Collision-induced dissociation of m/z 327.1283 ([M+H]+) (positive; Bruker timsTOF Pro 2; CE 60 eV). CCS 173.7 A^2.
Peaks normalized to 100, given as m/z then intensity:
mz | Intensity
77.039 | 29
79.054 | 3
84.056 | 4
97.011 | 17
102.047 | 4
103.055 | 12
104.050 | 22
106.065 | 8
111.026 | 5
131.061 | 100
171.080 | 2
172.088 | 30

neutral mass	326.1201
precursor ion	C17H19N4OS+
fragments	172.088 C10H10N3+, 106.065 C7H8N+, 104.050 C7H6N+, 97.011 C5H5S+, 77.039 C6H5+
formula	C17H18N4OS
rdbe	11
groups	amide, benzene ring, thiophene
smiles	Cc1nc(C(NC(=O)CCc2ccsc2)c2ccccc2)n[nH]1
